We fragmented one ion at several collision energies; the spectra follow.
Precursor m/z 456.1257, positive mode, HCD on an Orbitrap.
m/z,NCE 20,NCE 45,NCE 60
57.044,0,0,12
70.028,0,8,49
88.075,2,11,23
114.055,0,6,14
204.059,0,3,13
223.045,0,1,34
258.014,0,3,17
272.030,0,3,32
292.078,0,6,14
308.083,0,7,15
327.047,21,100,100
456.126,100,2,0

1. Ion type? [M+H]+
2. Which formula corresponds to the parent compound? C22H22ClN5O2S
3. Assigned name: Apafant
4. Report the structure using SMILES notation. Cc1nnc2n1-c1sc(CCC(=O)N3CCOCC3)cc1C(c1ccccc1Cl)=NC2
